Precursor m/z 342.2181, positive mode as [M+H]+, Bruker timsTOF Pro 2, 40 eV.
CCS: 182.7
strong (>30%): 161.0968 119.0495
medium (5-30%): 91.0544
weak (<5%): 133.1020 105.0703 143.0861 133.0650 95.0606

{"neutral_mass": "341.2103", "precursor_ion": "C20H28N3O2+", "fragments": "161.0968 C11H13O+; 119.0495 C8H7O+; 91.0544 C7H7+", "diagnostic_ions": "91.0544 = benzyl/tropylium", "formula": "C20H27N3O2", "rdbe": "9", "groups": "secondary amine; benzene ring; pyrazole", "name": "(2R,3S)-N-[(2,2-dimethyl-2,3-dihydro-1-benzofuran-7-yl)methyl]-2-(1-methyl-1H-pyrazol-4-yl)oxan-3-amine", "smiles": "O1CCCC(NCc2cccc3c2OC(C)(C)C3)C1c1cnn(C)c1"}
